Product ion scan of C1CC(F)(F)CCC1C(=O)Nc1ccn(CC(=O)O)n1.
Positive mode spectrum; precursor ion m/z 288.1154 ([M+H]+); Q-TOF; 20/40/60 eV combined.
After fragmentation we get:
intense at m/z 96.056; 268.110 [C12H15FN3O3+]; 288.116 [C12H16F2N3O3+].
moderate at m/z 79.054 [C6H7+]; 99.061 [C6H8F+]; 142.061 [C5H8N3O2+]; 178.062; 220.109; 222.104 [C11H13FN3O+]; 250.100.
faint at m/z 77.039 [C6H5+]; 150.066 [C7H8N3O+]; 152.046 [C6H6N3O2+]; 196.072 [C8H10N3O3+]; 248.104 [C12H14N3O3+]; 270.106 [C12H14F2N3O2+].
Collision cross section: 168.5
